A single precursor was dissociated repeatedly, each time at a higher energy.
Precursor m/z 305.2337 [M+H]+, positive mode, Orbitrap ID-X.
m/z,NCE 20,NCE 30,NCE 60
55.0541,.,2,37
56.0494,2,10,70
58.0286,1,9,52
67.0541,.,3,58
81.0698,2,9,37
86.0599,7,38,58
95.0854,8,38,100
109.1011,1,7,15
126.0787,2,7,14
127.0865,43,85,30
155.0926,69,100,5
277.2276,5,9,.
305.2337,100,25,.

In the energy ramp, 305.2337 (C17H29N4O+) starts as the base peak and 95.0854 (C7H11+) ends as it.
Formula	C17H28N4O
Smiles	c1cn(C2COCC2NC2CCC3(CCCCC3)CC2)nn1
Name	(3R,4S)-N-{spiro[5.5]undecan-3-yl}-4-(1H-1,2,3-triazol-1-yl)oxolan-3-amine
